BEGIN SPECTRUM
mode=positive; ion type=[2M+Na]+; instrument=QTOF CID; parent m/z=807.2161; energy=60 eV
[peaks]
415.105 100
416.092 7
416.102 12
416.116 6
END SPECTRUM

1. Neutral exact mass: 392.1148
2. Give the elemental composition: C20H16F4N2O2
3. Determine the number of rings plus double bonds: 12
